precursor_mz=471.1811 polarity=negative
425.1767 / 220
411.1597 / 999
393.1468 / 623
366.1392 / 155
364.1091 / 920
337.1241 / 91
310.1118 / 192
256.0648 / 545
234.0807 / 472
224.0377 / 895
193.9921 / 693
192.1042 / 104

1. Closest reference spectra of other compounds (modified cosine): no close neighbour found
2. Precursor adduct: [M+HCOO]-
3. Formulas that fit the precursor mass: C20H30N2O6S (+1.0 ppm), C11H30ClF2N8O3P (-1.4 ppm), C17H28F2N2O8 (+3.6 ppm), C16H21F3N10O (-5.4 ppm), C19H22F4N6O (+8.9 ppm); 148 CHNOPSFCl formulas within 10 ppm
4. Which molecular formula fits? C20H30N2O6S
5. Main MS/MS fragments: 425.1767 C20H29N2O6S-, 411.1597 C19H27N2O6S-, 393.1468 C19H25N2O5S-, 310.1118 C15H20NO4S-, 256.0648 C11H14NO4S-, 234.0807 C9H16NO4S-, 224.0377 C10H10NO3S-, 193.9921 C8H4NO3S-
6. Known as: N-{[5-({7,7-dimethyl-2,6-dioxa-9-azaspiro[4.5]decan-9-yl}sulfonyl)-2-methoxyphenyl]methyl}propanamide
7. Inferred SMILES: CCC(=O)NCc1cc(S(=O)(=O)N2CC(C)(C)OC3(CCOC3)C2)ccc1OC
8. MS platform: Bruker timsTOF Pro 2
9. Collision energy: 40 eV
10. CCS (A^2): 205.1
